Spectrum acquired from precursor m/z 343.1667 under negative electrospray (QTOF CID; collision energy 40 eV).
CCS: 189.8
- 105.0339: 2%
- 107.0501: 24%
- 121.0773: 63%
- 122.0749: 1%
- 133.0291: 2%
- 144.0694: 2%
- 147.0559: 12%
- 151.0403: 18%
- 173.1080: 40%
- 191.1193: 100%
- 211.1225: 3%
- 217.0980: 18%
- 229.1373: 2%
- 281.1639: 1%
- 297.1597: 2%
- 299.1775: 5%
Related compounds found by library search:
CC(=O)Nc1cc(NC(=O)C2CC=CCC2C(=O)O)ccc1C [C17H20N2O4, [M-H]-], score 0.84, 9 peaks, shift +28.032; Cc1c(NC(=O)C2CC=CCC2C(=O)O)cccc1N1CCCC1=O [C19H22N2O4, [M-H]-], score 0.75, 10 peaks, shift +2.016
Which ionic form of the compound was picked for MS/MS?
[M-H]-
Assigned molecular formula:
C19H24N2O4
Top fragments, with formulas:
217.0980 C12H13N2O2-, 191.1193 C11H15N2O-, 173.1080 C11H13N2-, 121.0773 C7H9N2-, 107.0501 C7H7O-
Can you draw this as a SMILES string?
CCCC(=O)Nc1cccc(NC(=O)C2CC=CCC2C(=O)O)c1C
